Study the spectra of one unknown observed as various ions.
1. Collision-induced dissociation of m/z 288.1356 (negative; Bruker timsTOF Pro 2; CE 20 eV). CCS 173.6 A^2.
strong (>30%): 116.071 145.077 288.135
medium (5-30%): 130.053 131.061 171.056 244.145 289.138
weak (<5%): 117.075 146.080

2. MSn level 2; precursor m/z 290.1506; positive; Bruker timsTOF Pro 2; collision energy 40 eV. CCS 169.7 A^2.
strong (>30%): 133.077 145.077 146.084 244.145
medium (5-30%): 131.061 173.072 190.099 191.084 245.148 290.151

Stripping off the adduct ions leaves 289.1429 from 288.1356 as [M-H]-, 289.1433 from 290.1506 as [M+H]+.
1. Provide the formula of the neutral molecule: C15H19N3O3
2. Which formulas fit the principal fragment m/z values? from the [M-H]- precursor, 244.145 C14H18N3O-, 145.077 C9H9N2-, 131.061 C8H7N2-, 130.053 C8H6N2-, 116.071 C5H10NO2-
3. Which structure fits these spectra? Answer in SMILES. Cc1nc2ccccc2n1CC(=O)NC(C(=O)O)C(C)C
